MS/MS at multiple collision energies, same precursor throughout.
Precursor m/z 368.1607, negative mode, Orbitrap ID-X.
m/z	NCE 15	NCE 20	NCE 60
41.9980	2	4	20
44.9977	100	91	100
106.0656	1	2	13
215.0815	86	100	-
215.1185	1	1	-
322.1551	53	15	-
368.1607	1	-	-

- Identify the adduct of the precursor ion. [M+HCOO]-
- Main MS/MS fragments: 322.1551 C19H20N3O2-; 215.0815 C12H11N2O2-; 106.0656 C7H8N-; 41.9980 CNO-
- What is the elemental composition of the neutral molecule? C19H21N3O2
- SMILES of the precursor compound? Cc1ccccc1NC(=O)NCC(O)c1ccc2c(ccn2C)c1
